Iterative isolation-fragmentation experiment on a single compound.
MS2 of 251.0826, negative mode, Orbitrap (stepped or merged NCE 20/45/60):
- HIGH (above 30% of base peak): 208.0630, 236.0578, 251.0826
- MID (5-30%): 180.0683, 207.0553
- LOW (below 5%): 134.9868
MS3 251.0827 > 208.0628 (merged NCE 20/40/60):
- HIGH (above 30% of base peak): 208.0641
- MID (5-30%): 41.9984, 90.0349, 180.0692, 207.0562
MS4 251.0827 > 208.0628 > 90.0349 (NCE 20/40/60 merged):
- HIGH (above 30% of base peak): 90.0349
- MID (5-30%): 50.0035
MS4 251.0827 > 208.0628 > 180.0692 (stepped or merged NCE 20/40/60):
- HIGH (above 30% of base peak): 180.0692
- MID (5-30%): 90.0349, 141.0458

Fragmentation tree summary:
C15H11N2O2- -(C2H3O)-> C13H8N2O- -(CO)-> C12H8N2-
- which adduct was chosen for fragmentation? [M-H]-
- State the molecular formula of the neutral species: C15H12N2O2
- In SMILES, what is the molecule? COc1cccc(-c2nc(=O)c3ccccc3[nH]2)c1
- Compound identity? 2-(3-methoxyphenyl)quinazolin-4(3H)-one
